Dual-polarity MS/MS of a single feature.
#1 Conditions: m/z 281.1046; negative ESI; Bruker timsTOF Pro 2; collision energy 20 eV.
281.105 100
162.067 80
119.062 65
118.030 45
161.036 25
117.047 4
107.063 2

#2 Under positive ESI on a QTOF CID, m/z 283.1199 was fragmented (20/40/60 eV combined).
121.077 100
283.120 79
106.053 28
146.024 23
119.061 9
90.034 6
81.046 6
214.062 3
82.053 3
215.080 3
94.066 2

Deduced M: 282.1119 from 281.1046 as [M-H]-; 282.1126 from 283.1199 as [M+H]+.
FORMULA	C15H14N4O2
FRAGMENTS	from the [M-H]- precursor, 162.067 C8H8N3O-; 161.036 C8H5N2O2-; 119.062 C7H7N2-; 118.030 C7H4NO-; 117.047 C7H5N2-
SMILES	O=C(c1cc2ncccc2o1)N1CCCC1c1ncc[nH]1
